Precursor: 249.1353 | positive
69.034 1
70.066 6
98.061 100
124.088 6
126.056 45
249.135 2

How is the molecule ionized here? [M+H]+
Neutral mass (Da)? 248.1273
What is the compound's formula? C12H16N4O2
Annotate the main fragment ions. 126.056 C6H8NO2+; 124.088 C6H10N3+; 98.061 C5H8NO+; 70.066 C4H8N+
What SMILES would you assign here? O=C1CCCN1CC(=O)N1CCCc2n[nH]cc21
Which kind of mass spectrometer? Bruker timsTOF Pro 2
Energy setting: 20/40/60 eV combined
Collision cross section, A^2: 156.7
